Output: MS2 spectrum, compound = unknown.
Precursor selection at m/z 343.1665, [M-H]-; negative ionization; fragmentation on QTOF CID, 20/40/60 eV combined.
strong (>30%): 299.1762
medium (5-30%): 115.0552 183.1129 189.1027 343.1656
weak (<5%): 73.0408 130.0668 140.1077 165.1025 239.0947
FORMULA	C19H24N2O4
SMILES	O=C(CN1CCCCCCC1=O)NC1CC(C(=O)O)c2ccccc21
